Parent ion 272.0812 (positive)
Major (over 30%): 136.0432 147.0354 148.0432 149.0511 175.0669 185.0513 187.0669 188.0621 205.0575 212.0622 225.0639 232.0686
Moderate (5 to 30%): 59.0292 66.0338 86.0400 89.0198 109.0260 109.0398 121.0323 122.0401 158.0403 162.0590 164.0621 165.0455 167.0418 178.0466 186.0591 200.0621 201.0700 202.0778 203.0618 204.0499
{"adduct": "[M+H]+", "formula": "C12H9F4N3", "fragments": "232.0686 C12H8F2N3+; 175.0669 C10H8FN2+; 147.0354 C8H4FN2+", "rdbe": "8", "groups": "benzene ring, pyrimidine, trifluoromethyl, aryl fluoride", "smiles": "FC(F)(F)C1CC1Nc1ncnc2ccc(F)cc12", "instrument": "Orbitrap ID-X", "collision_energy": "60% (normalized)"}
